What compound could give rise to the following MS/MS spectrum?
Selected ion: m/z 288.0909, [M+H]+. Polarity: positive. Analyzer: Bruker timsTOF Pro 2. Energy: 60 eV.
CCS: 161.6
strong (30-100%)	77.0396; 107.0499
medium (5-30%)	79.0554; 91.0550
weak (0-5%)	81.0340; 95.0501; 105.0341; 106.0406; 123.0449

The [M+H]+ assignment implies a neutral mass of 288.0909 - 1.0073 = 287.0836 Da.
Accurate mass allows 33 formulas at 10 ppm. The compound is C12H17NO5S (+3.1 ppm, 5 rings plus double bonds).
Here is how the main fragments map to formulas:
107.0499 C7H7O+, loss of C5H11NO4S
91.0550 C7H7+, loss of C5H11NO5S
79.0554 C6H7+, loss of C6H11NO5S
77.0396 C6H5+, loss of C6H13NO5S; phenyl
Bond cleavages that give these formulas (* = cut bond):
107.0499 *Oc1ccc(*)c(C)c1
91.0550 *c1ccc(*)c(C)c1
Everything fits CCOc1ccc(S(=O)(=O)N(C)CC(=O)O)c(C)c1, a C12H17NO5S molecule.
